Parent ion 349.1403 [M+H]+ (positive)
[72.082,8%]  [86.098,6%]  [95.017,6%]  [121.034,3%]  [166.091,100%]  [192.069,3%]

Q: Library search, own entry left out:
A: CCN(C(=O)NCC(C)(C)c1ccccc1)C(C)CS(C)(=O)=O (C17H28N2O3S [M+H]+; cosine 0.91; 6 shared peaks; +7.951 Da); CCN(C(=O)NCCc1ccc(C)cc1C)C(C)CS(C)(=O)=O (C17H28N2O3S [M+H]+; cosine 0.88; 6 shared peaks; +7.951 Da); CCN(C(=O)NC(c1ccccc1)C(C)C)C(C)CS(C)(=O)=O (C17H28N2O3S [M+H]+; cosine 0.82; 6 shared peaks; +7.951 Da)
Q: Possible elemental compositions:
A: C15H22F2N2O3S (+3.2 ppm), C26H17F (+4.6 ppm), C12H18F2N6O4 (-7.9 ppm), C14H21F5O4 (-8.6 ppm), C15H19F3N2O4 (+9.6 ppm); 83 CHNOPSFCl formulas within 10 ppm
Q: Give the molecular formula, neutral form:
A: C15H22F2N2O3S
Q: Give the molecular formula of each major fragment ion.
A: 166.091 C6H16NO2S+, 95.017 C2H7O2S+, 86.098 C5H12N+, 72.082 C4H10N+
Q: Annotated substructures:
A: sulfone, urea, benzene ring, aryl fluoride
Q: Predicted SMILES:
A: CCN(C(=O)NCCc1cccc(F)c1F)C(C)CS(C)(=O)=O
Q: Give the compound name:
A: 1-[2-(2,3-difluorophenyl)ethyl]-3-ethyl-3-(1-methanesulfonylpropan-2-yl)urea
Q: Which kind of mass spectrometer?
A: Bruker timsTOF Pro 2
Q: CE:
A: stepped 20/40/60 eV
Q: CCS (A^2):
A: 172.2
